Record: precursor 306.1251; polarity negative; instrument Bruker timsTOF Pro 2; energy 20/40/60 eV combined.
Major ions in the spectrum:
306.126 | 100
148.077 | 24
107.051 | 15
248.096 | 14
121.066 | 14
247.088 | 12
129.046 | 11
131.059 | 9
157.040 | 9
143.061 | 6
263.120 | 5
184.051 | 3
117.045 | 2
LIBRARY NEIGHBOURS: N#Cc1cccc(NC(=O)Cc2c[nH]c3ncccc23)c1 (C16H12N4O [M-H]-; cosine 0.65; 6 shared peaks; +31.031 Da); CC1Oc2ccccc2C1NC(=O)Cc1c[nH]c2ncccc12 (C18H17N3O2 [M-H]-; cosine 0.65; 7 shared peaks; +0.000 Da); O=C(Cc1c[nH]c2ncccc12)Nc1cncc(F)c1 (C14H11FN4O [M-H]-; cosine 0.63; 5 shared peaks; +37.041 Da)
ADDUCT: [M-H]-
FORMULA: C18H17N3O2
SMILES: Cc1ccc2c(c1)C(NC(=O)Cc1c[nH]c3ncccc13)CO2
NAME: N-(5-methyl-2,3-dihydro-1-benzofuran-3-yl)-2-{1H-pyrrolo[2,3-b]pyridin-3-yl}acetamide
